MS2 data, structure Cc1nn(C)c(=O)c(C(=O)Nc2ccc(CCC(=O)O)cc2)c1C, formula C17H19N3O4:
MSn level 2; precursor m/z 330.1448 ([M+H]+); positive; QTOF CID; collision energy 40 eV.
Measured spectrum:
BEGIN PEAKS
picco 80.0502 int. 5
picco 92.0500 int. 3 "C6H6N+"
picco 107.0496 int. 3
picco 108.0449 int. 18 "C6H6NO+"
picco 136.0398 int. 66 "C7H6NO2+"
picco 137.0715 int. 15 "C7H9N2O+"
picco 165.0664 int. 100 "C8H9N2O2+"
picco 183.0769 int. 3
picco 197.0719 int. 5
picco 211.0868 int. 2
picco 252.1138 int. 51 "C15H14N3O+"
picco 266.1294 int. 5 "C16H16N3O+"
picco 283.1086 int. 3 "C16H15N2O3+"
picco 284.1149 int. 2
picco 312.1350 int. 19 "C17H18N3O3+"
END PEAKS
Collision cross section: 179.3
